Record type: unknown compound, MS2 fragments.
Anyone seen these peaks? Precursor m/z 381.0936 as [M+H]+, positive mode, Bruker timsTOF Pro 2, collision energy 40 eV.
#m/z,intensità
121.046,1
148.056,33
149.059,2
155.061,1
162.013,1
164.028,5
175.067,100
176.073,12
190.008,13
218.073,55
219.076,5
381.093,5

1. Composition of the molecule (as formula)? C18H13FN6OS
2. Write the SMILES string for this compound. O=C(NCc1ccc(-n2ccnc2)c(F)c1)c1csc(-c2cnccn2)n1
